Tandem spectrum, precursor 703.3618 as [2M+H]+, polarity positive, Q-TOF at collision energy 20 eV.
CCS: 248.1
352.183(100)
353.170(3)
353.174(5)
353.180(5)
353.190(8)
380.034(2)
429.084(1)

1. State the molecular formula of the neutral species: C18H23F2N3O2
2. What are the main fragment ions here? 352.183 C18H24F2N3O2+
